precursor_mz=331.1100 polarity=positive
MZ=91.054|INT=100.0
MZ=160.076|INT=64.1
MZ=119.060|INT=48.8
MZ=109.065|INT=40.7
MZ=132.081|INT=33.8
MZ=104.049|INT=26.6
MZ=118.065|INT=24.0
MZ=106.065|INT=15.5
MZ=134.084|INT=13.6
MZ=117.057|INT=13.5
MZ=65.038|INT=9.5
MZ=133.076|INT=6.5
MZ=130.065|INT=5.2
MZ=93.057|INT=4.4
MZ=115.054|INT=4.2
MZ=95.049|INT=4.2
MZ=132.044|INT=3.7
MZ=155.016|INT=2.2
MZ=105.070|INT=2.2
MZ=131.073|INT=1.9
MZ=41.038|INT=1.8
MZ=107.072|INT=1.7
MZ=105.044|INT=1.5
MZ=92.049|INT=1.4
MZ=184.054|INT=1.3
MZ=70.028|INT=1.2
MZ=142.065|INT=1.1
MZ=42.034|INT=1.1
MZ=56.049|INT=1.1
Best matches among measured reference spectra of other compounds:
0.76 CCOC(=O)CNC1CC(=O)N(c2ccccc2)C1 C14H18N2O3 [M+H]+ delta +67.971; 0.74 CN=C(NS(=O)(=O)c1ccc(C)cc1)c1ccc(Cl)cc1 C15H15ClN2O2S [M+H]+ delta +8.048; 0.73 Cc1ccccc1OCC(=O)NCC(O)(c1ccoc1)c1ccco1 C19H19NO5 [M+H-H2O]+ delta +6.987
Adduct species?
[M+H]+
Possible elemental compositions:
C14H16F2N2O5 (0.0 ppm), C18H11FN6 (-0.6 ppm), C12H19ClN6OS (-0.7 ppm), C17H18N2O3S (-3.3 ppm); 37 CHNOPSFCl formulas within 5 ppm
Formula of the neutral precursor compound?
C17H18N2O3S
Which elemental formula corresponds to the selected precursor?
C17H19N2O3S+
Translate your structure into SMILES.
Cc1ccc(S(=O)(=O)NC2CC(=O)N(c3ccccc3)C2)cc1
Which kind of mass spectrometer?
Orbitrap ID-X
Collision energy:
60% (normalized)
